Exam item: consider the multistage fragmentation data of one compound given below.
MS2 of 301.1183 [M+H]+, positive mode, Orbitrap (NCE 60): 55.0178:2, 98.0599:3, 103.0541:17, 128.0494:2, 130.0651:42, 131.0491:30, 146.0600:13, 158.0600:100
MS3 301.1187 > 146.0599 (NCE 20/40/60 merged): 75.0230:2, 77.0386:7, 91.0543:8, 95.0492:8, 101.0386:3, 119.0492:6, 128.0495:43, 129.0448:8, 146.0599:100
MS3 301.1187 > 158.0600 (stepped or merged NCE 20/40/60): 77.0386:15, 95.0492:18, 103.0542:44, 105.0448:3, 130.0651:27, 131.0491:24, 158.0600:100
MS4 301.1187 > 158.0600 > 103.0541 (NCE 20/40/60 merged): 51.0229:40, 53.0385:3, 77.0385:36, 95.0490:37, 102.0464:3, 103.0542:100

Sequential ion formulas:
C16H17N2O4+ -(C7H9NO3)-> C9H8NO+
C16H17N2O4+ -(C6H9NO3)-> C10H8NO+ -(C2HNO)-> C8H7+
Formula	C16H16N2O4
Smiles	O=C(O)C1CCC1C(=O)NCc1c[nH]c(=O)c2ccccc12
